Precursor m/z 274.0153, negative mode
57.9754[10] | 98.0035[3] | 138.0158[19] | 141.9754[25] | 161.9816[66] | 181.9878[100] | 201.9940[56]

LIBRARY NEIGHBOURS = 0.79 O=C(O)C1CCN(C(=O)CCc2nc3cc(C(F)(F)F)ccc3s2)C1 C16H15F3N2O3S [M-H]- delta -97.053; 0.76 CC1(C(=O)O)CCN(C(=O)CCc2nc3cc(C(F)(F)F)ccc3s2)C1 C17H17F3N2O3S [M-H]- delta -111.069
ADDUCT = [M-H]-
CANDIDATE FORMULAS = C9H11ClN3O3P (-0.3 ppm), C11H8F3NO2S (-0.8 ppm), C8H6F5NO4 (+3.2 ppm), C14H7F2NOS (+3.4 ppm), C8H9F4NO3S (-4.9 ppm); 19 CHNOPSFCl formulas within 5 ppm
FORMULA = C11H8F3NO2S
SMILES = O=C(O)CCc1nc2cc(C(F)(F)F)ccc2s1
INSTRUMENT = Orbitrap ID-X
COLLISION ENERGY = NCE 60
